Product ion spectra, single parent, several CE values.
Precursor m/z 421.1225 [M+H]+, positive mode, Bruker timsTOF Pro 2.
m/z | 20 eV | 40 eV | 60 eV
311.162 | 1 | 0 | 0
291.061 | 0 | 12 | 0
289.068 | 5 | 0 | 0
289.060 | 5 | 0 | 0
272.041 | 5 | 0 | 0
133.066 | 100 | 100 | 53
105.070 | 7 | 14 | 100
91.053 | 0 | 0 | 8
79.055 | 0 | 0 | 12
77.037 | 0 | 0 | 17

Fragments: 291.061 C14H12FN2O2S+, 105.070 C8H9+, 79.055 C6H7+, 77.037 C6H5+
Formula: C20H21FN2O5S
Name: N-(3,4-dihydro-2H-1-benzopyran-4-yl)-4-fluoro-3-(morpholine-4-sulfonyl)benzamide
Smiles: O=C(NC1CCOc2ccccc21)c1ccc(F)c(S(=O)(=O)N2CCOCC2)c1
